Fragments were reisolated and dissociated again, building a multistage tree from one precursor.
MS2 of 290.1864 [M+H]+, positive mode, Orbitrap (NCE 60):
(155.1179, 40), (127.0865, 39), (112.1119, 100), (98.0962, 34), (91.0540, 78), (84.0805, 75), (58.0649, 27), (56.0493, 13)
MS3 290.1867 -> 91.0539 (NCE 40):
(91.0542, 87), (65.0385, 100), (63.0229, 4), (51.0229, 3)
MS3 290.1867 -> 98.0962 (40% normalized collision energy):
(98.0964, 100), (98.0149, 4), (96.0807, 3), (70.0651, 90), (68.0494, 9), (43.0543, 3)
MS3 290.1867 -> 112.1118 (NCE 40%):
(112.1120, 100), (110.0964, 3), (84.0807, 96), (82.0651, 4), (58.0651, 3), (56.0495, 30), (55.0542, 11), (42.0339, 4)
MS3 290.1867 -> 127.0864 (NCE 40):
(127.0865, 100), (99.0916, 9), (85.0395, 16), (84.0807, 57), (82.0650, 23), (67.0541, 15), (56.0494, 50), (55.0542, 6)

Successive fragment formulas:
C16H24N3O2+ -(C9H17N3O2)-> C7H7+
C16H24N3O2+ -(C10H12N2O2)-> C6H12N+
C16H24N3O2+ -(C9H10N2O2)-> C7H14N+
C16H24N3O2+ -(C10H13NO)-> C6H11N2O+
{"formula": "C16H23N3O2", "smiles": "CCN1CCCC1CNC(=O)C(=O)NCc1ccccc1"}
